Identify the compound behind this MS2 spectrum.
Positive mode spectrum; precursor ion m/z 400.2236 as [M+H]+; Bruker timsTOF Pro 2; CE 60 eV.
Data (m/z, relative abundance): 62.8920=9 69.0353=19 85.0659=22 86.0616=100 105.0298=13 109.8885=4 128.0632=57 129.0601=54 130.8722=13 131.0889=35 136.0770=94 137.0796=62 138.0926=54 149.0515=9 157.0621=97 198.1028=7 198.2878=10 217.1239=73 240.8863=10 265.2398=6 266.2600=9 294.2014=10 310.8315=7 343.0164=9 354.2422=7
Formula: C22H29N3O4
Smiles: C1CCc2cc(OCCCC(=O)N3CC(O)CC3c3nnc(CC)o3)ccc2C1
